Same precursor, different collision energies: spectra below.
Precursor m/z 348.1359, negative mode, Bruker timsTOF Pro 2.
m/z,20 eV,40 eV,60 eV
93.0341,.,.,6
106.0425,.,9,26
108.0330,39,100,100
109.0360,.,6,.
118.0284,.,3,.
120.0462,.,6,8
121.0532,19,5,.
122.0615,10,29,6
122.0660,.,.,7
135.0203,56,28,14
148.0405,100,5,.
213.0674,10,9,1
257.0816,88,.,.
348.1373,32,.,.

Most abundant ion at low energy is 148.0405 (C8H6NO2-); at high energy it is 108.0330 (C5H4N2O-).
Adduct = [M-H]-
Fragments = 257.0816 C13H11N3O3-, 148.0405 C8H6NO2-, 135.0203 C6H3N2O2-, 122.0615 C7H8NO-, 121.0532 C7H7NO-, 108.0330 C5H4N2O-, 106.0425 C5H4N3-
Formula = C20H19N3O3
Smiles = O=C(NCc1cccc(O)c1)Nc1ccc(OCc2ccccc2)nc1
